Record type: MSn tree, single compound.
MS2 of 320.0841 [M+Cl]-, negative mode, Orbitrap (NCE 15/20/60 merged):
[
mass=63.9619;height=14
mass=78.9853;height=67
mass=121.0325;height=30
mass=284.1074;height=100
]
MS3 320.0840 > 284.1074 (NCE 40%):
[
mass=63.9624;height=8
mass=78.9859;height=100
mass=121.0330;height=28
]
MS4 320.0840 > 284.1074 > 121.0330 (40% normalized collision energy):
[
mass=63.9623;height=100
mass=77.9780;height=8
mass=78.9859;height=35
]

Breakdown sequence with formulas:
C12H19ClN3O3S- -(ClH)-> C12H18N3O3S- -(C8H9N3O)-> C4H9O2S-
What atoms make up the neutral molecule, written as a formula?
C12H19N3O3S
Annotated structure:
CC(C)S(=O)(=O)CC(=O)Nc1c2c(nn1C)CCC2
